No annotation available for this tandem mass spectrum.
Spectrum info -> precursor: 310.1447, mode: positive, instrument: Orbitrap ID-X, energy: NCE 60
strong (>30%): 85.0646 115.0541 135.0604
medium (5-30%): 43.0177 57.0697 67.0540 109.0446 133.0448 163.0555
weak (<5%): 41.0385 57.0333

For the [M+H]+ case the neutral comes to 310.1447 - 1.0073 = 309.1374 Da.
Entry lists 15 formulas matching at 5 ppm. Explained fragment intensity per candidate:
C16H20FNO4 -0.7 ppm, 100%
C12H19N7OS +0.8 ppm, 60%
C19H19NO3 +3.0 ppm, 60%
C17H21F2NS +3.7 ppm, 67%
Unlike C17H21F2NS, C16H20FNO4 can explain m/z 85.0646, namely as C5H9O+.
Final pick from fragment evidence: C16H20FNO4, at -0.7 ppm, RDBE 7.
MS2 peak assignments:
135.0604 C9H8F+, loss of C7H13NO4
115.0541 C9H7+, loss of C7H14FNO4
85.0646 C5H9O+, loss of C11H12FNO3
67.0540 C5H7+, loss of C11H14FNO4
57.0697 C4H9+, loss of C12H12FNO4; butyl cation
Substructure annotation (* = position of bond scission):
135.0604 *CC(*)Cc1cccc(F)c1
85.0646 *C1CCCCO1
57.0697 *CCCC*
Pretty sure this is O=C(O)C(CNC(=O)C1CCCCO1)Cc1cccc(F)c1 - formula checks out as C16H20FNO4.
